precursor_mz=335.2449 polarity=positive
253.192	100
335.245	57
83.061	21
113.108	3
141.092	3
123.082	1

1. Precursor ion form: [M+H]+
2. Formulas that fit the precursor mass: C11H30N10S (+0.2 ppm), C18H30N4O2 (+2.2 ppm), C17H35ClN2O2 (-3.2 ppm), C23H30N2 (-9.8 ppm); 13 CHNOPSFCl formulas within 10 ppm
3. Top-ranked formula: C18H30N4O2
4. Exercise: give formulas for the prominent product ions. 253.192 C14H25N2O2+, 83.061 C4H7N2+
5. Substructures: amide, tertiary amine, piperazine, imidazole
6. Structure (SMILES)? CCN1CCN(C(=O)CCC2CCC(C)O2)CC1c1nccn1C
7. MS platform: Bruker timsTOF Pro 2
8. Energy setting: 20 eV
9. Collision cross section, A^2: 175.5
